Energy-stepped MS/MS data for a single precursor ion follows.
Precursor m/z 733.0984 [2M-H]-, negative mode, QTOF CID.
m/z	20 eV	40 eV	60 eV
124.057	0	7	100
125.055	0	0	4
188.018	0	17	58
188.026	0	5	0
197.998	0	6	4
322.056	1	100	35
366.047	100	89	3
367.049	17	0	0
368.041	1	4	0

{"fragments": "188.018 C7H7FNO2S-; 124.057 C7H7FN-", "formula": "C16H14FNO6S", "smiles": "Cc1ccc(F)cc1NS(=O)(=O)c1cc2c(c(C(=O)O)c1)OCCO2", "name": "7-[(5-fluoro-2-methylphenyl)sulfamoyl]-2,3-dihydro-1,4-benzodioxine-5-carboxylic acid"}
